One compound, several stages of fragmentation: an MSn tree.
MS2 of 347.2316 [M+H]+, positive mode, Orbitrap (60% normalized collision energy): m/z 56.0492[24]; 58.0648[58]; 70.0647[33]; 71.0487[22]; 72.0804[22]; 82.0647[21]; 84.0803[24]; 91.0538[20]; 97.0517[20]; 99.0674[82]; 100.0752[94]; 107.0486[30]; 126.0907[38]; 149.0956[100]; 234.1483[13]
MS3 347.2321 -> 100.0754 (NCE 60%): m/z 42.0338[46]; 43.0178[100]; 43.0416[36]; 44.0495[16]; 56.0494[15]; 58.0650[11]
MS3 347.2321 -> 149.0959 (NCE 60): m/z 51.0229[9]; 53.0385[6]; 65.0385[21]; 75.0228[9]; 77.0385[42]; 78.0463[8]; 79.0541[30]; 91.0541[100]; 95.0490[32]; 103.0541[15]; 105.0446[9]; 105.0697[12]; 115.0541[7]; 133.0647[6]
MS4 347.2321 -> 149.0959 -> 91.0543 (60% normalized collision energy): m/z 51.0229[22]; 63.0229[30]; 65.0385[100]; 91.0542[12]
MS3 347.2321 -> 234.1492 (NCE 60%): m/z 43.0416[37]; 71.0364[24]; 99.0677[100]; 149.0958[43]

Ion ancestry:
C20H31N2O3+ -(C15H21NO2)-> C5H10NO+
C20H31N2O3+ -(C10H18N2O2)-> C10H13O+ -(C3H6O)-> C7H7+
C20H31N2O3+ -(C6H11NO)-> C14H20NO2+
Composition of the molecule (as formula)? C20H30N2O3. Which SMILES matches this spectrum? c1cc(C(C)C)ccc1OCC(=O)N1CCCN(C2CCOC2)CC1.
